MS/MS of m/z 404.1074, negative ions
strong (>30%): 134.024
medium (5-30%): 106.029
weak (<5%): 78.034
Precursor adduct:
[M-H]-
Candidate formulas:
C22H19N3O3S (-0.1 ppm), C12H24ClN3O10 (-0.9 ppm), C19H17F2N3O5 (+2.6 ppm), C8H21F5N7O2PS (+2.9 ppm); 85 CHNOPSFCl formulas within 5 ppm
Which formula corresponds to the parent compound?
C22H19N3O3S
Key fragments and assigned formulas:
106.029 C6H4NO-; 78.034 C5H4N-
Inferred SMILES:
Cc1ccccc1-c1nnc(COc2ccc(NC(=O)Cc3cccs3)cc2)o1
Any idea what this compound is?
N-(4-{[5-(2-METHYLPHENYL)-1,3,4-OXADIAZOL-2-YL]METHOXY}PHENYL)-2-(THIOPHEN-2-YL)ACETAMIDE
MS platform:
Orbitrap ID-X
Collision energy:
60% (normalized)
